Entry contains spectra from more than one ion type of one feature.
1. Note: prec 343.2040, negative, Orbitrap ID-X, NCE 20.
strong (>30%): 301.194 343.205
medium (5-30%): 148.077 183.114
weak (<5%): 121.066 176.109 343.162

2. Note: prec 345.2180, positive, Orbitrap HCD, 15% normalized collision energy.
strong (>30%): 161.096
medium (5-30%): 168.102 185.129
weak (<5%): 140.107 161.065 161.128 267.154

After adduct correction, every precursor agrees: 344.2113 from 343.2040 as [M-H]-, 344.2107 from 345.2180 as [M+H]+.
{"formula": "C20H28N2O3", "fragments": "from the [M-H]- precursor, 301.194 C18H25N2O2-; 183.114 C9H15N2O2-; 176.109 C11H14NO-; 148.077 C9H10NO-", "smiles": "CCc1cccc2c1OCCC2NC(=O)C1(NC(C)=O)CCCCC1"}
